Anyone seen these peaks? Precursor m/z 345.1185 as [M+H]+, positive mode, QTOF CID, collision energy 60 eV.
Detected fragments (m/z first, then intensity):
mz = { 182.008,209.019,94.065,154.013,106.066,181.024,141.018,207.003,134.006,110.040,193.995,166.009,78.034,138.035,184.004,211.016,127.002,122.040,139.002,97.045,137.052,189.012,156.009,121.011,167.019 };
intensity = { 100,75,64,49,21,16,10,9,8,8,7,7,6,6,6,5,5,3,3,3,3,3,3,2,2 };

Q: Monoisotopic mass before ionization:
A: 344.1107
Q: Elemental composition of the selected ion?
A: C17H18FN4OS+
Q: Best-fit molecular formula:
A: C17H17FN4OS
Q: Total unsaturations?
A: 11
Q: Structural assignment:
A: Cc1c(F)ccc2sc(NC(=O)N(C)CCc3ccccn3)nc12
